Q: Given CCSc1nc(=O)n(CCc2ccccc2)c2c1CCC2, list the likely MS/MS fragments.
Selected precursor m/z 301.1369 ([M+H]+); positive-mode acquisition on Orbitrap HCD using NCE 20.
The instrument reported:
dominant [30-100%]: 301.137. intermediate [5-30%]: 91.054, 105.070, 197.074. minor [0-5%]: 62.018, 112.112.
